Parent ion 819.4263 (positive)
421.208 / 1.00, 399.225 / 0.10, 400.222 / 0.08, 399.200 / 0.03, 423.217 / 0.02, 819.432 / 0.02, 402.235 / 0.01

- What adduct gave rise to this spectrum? [2M+Na]+
- Neutral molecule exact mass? 398.2181
- MolecularFormula: C21H29F3N2O2
- Instrument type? Bruker timsTOF Pro 2
- Collision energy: 20 eV
- Collision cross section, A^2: 260.8
